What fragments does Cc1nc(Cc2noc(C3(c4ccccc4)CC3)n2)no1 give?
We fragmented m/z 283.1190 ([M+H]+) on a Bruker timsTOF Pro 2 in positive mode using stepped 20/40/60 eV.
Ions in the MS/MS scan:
117.0707 | 100 = C9H9+
115.0551 | 51 = C9H7+
91.0549 | 29 = C7H7+
283.1194 | 22 = C15H15N4O2+
145.0658 | 8
241.1085 | 2 = C13H13N4O+
Ion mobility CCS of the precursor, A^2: 161.3
